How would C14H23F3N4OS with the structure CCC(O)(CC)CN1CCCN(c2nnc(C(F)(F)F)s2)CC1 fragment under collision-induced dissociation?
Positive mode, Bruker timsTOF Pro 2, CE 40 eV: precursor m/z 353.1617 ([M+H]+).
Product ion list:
low [≤ 5 %]: 123.0169 / 126.1286 / 138.1280 / 179.9843 / 196.0158 / 212.0266 / 225.0411 / 251.0585 | mid [5–30 %]: 70.0651 / 140.1444 / 169.0046 / 182.0003 / 208.0156 / 238.0435 / 253.0732 / 292.1090 / 335.1497 | high [> 30 %]: 210.0312 / 222.0312 / 236.0467
